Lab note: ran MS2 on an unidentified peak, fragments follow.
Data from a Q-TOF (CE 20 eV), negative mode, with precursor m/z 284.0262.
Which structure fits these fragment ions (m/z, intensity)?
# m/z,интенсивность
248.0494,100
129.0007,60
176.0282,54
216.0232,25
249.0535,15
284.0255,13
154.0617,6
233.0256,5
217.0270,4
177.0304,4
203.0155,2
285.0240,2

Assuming [M-H]-, what neutral mass results? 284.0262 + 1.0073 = 285.0335 Da.
Only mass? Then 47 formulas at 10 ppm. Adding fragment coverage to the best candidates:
C10H12N3O3PS -0.8 ppm, 56%
C11H12ClN3O2S -1.4 ppm, 92%
C5H11ClF3N3O5 -1.6 ppm, 58%
C11H12ClN3O2S (-1.4 ppm, RDBE 7) gives the best fit to the product ions.
Major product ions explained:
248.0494 C11H10N3O2S-, loss of hydrogen chloride (ClH)
233.0256 C10H7N3O2S-, loss of CH4Cl
216.0232 C10H6N3OS-, loss of CH5ClO
176.0282 C8H6N3S-, loss of C3H5ClO2
154.0617 C6H8N3O2-, loss of C5H3ClS
Bond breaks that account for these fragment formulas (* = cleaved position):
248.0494 *c1ccc(Cn2nccc2NC(=O)COC)s1
233.0256 *OCC(=O)Nc1ccnn1Cc1ccc(*)s1
216.0232 *CC(=O)Nc1ccnn1Cc1ccc(*)s1
176.0282 *Nc1ccnn1Cc1ccc(*)s1
Solution: N-{1-[(5-chlorothiophen-2-yl)methyl]-1H-pyrazol-5-yl}-2-methoxyacetamide (C11H12ClN3O2S), SMILES COCC(=O)Nc1ccnn1Cc1ccc(Cl)s1.
